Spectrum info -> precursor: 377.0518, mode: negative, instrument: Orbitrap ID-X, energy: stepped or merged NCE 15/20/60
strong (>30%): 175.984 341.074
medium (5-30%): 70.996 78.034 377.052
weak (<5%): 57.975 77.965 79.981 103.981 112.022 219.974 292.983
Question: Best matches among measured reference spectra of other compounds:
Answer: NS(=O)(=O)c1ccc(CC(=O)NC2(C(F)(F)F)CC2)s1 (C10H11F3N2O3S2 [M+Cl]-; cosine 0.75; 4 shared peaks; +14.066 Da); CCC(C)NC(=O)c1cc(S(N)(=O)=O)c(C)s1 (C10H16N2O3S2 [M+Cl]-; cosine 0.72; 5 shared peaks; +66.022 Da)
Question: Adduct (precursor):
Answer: [M+Cl]-
Question: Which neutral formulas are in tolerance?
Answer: C13H18N4O3S2 (+1.1 ppm), C12H20ClFN2O4S (+2.2 ppm), C10H11FN8O5 (-3.6 ppm), C23H15ClO (+3.7 ppm); 52 CHNOPSFCl formulas within 5 ppm
Question: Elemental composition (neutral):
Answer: C13H18N4O3S2
Question: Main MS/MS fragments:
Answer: 341.074 C13H17N4O3S2-; 175.984 C5H6NO2S2-; 78.034 C5H4N-
Question: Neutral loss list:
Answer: ClH (hydrogen chloride) to 341.074
Question: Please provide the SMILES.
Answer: Cc1cc(S(N)(=O)=O)sc1C(=O)NCCCn1ccnc1C
